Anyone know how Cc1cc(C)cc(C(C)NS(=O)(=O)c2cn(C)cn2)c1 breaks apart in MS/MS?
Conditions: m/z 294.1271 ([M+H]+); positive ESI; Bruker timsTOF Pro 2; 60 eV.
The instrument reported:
81.045 100 C4H5N2+
82.053 89 C4H6N2+
83.061 68 C4H7N2+
162.034 37
105.070 22 C8H9+
91.054 19 C7H7+
117.070 15 C9H9+
115.054 14 C9H7+
118.077 11 C9H10+
133.101 10 C10H13+
131.086 8 C10H11+
77.039 6 C6H5+
103.054 4 C8H7+
79.055 4
164.030 3
75.985 2 CH2NOS+
145.006 2 C4H5N2O2S+
